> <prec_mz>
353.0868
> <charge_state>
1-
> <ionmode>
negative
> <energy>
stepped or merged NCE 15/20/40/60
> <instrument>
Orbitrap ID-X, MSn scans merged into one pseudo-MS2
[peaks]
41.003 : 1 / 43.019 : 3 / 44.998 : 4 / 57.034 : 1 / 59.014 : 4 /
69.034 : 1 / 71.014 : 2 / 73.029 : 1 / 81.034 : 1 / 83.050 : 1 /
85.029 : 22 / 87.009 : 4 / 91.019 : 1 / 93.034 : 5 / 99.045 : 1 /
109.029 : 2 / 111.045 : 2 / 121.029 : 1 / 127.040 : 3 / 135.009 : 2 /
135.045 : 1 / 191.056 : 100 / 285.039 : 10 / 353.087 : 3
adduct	[M-H]-
formula	C16H18O9
fragments	285.039 C15H9O6-, 191.056 C7H11O6-, 93.034 C6H5O-, 87.009 C3H3O3-, 85.029 C4H5O2-, 59.014 C2H3O2-, 44.998 CHO2-, 43.019 C2H3O-
diagnostic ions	191.056 = quinate, 59.014 = acetate or sugar cross-ring ion
class	Organic oxygen compounds > Organooxygen compounds > Alcohols and polyols
groups	carboxylic acid, ester, phenol, alcohol, benzene ring
smiles	O=C(C=Cc1ccc(O)c(O)c1)OC1(C(=O)O)CC(O)C(O)C(O)C1
name	1-Caffeoylquinic acid
reported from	Morus alba, Cynara cardunculus, Xanthium strumarium
